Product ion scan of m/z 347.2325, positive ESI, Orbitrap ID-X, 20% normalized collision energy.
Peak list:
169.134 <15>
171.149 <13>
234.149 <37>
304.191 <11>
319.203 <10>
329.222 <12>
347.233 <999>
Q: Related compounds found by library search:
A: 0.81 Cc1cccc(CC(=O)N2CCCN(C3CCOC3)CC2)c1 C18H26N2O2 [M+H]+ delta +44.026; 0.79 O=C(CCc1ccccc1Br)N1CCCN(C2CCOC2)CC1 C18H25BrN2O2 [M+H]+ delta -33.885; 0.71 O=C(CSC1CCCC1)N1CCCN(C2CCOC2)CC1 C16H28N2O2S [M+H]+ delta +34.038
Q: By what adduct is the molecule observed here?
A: [M+H]+
Q: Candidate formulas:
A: C20H30N2O3 (-1.2 ppm), C15H31ClN6O (+1.3 ppm), C20H33ClF2 (+3.9 ppm); 10 CHNOPSFCl formulas within 5 ppm
Q: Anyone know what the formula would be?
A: C20H30N2O3
Q: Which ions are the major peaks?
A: 234.149 C14H20NO2+
Q: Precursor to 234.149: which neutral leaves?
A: C6H11NO
Q: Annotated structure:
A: CC(C)c1ccc(OCC(=O)N2CCCN(C3CCOC3)CC2)cc1
